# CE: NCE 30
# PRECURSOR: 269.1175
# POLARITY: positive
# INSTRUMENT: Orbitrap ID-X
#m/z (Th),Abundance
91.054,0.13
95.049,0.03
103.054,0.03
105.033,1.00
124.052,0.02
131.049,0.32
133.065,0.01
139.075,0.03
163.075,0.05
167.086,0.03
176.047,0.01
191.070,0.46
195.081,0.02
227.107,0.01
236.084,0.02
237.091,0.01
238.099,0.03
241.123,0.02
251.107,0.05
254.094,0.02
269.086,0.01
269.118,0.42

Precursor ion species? [M+H]+. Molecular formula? C17H16O3. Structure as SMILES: COc1ccc(C=CC(=O)c2ccccc2)cc1OC. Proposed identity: 3,4-Dimethoxychalcone.
